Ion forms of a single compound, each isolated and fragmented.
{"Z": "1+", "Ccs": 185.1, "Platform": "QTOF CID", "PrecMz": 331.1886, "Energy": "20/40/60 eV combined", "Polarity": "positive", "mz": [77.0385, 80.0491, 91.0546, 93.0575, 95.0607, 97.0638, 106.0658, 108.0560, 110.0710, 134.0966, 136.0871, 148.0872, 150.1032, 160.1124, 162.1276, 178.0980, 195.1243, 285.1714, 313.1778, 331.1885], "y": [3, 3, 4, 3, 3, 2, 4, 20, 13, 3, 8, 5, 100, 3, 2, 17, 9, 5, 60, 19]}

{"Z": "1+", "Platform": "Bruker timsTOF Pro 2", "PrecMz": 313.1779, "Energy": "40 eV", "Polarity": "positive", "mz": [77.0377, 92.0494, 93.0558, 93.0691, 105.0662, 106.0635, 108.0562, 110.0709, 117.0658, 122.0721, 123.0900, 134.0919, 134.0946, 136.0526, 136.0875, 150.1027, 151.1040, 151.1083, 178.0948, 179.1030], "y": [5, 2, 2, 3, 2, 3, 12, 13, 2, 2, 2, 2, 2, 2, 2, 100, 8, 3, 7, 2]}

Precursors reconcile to 330.1813 from 331.1886 as [M+H]+, 330.1812 from 313.1779 as [M+H-H2O]+.
Question: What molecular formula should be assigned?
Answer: C16H22N6O2
Question: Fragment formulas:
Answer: from the [M+H-H2O]+ precursor, 150.1027 C8H12N3+; 110.0709 C5H8N3+; 108.0562 C5H6N3+
Question: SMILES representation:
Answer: O=C1C(n2cc(CC3(O)CCC3)nn2)CCCN1c1cnn(C)c1
